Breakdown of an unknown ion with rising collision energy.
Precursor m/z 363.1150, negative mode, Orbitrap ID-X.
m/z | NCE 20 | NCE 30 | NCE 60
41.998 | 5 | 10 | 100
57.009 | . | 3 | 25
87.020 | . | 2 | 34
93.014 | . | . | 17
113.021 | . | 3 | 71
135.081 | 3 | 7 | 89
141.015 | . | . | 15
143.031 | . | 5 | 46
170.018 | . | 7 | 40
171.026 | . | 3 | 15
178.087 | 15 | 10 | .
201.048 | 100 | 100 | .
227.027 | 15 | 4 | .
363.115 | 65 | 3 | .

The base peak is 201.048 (C8H7F2N2O2-) when the collision energy is low and 41.998 (CNO-) when it is high.
adduct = [M-H]-
fragments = 227.027 C9H5F2N2O3-; 201.048 C8H7F2N2O2-; 178.087 C10H12NO2-; 171.026 C8H5F2O2-; 170.018 C8H4F2O2-; 143.031 C7H5F2O-; 141.015 C7H3F2O-; 135.081 C9H11O-
formula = C18H18F2N2O4
smiles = c1c(F)cc(C(O)C(=O)NNC(=O)c2ccc(O)c(C)c2CC)cc1F
